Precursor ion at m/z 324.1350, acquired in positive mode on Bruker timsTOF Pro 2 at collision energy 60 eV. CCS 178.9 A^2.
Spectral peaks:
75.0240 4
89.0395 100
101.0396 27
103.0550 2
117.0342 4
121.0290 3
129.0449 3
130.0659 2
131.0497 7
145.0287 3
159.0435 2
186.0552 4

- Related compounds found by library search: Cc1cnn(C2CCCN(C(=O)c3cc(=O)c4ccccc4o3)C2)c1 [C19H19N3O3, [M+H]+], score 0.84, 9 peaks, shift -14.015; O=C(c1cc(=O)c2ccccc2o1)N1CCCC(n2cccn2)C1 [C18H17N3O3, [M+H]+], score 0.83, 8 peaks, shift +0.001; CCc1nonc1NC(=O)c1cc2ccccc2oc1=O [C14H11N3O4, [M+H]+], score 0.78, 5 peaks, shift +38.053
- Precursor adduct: [M+H]+
- Monoisotopic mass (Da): 323.1270
- Possible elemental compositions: C18H17N3O3 (+2.3 ppm), C10H22ClN7OS (-5.5 ppm), C15H18F5NO (-9.7 ppm); 43 CHNOPSFCl formulas within 10 ppm
- Which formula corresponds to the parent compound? C18H17N3O3
- Assign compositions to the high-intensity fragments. 186.0552 C11H8NO2+, 131.0497 C9H7O+, 101.0396 C8H5+
- To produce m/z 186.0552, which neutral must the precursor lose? C7H10N2O
- Rings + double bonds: 12
- SMILES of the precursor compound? C1CCN(C(=O)c2cc(=O)c3ccccc3o2)C1Cn1cccn1
- Compound: 2-{2-[(1H-pyrazol-1-yl)methyl]pyrrolidine-1-carbonyl}-4H-chromen-4-one
